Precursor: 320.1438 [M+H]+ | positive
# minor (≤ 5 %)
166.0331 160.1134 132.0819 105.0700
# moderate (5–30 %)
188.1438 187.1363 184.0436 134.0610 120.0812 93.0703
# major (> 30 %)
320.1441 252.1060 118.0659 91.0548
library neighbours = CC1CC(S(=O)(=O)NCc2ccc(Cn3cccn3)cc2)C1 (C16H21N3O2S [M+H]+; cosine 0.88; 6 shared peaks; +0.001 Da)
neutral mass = 319.1354
formula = C16H21N3O2S
smiles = CC1(S(=O)(=O)NCc2ccc(Cn3cccn3)cc2)CCC1
instrument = Bruker timsTOF Pro 2
collision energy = 20/40/60 eV combined
ccs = 170.2
